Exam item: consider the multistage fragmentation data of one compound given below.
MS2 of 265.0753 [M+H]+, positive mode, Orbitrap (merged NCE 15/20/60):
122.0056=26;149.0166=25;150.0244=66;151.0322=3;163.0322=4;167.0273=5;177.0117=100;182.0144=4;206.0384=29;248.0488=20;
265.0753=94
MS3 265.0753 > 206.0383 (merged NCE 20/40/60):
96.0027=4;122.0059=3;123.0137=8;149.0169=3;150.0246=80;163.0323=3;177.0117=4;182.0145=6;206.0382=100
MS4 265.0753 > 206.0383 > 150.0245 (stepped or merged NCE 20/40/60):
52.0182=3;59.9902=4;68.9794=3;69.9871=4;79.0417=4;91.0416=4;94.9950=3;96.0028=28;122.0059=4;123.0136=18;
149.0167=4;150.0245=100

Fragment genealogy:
C11H13N4O2S+ -(C2H5NO)-> C9H8N3OS+ -(C2H2NO)-> C7H6N2S+
Identify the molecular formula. C11H12N4O2S
Annotated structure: NC(=O)CCNC(=O)c1ccc2nc(N)sc2c1
